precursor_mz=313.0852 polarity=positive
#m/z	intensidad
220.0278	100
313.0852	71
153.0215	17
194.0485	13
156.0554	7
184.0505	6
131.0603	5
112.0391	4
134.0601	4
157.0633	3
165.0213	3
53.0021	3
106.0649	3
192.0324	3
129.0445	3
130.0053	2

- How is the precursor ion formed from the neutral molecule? [M+H]+
- Top-ranked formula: C16H13ClN4O
- Top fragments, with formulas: 220.0278 C10H7ClN3O+; 194.0485 C9H9ClN3+; 184.0505 C10H6N3O+; 157.0633 C9H7N3+; 156.0554 C9H6N3+
- Suggested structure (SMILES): Cc1c(C(=O)Nc2ccccc2)cnn1-c1cccnc1Cl
- Which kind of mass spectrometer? Orbitrap ID-X
- CE: stepped or merged NCE 20/30/45/60
